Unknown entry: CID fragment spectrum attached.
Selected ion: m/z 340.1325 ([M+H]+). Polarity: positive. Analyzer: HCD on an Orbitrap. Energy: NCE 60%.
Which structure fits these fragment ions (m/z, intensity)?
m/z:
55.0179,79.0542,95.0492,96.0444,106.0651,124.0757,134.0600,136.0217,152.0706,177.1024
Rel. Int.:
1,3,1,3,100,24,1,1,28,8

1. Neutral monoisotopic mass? 339.1253
2. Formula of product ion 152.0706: C8H10NO2+
3. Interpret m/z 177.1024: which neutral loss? C5H9NO3S
4. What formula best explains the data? C15H21N3O4S
5. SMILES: CCc1cccnc1C(=O)NC(C)C(=O)N1CCS(=O)(=O)CC1
